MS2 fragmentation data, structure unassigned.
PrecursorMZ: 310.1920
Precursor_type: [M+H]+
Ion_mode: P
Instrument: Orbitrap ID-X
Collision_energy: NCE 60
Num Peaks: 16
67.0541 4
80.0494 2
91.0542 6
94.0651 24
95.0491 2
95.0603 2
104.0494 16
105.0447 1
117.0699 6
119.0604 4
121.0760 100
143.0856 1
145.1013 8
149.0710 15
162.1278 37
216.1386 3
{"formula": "C19H23N3O", "smiles": "O=C(C1CCc2nc[nH]c2C1)N1CCC(Cc2ccccc2)C1"}
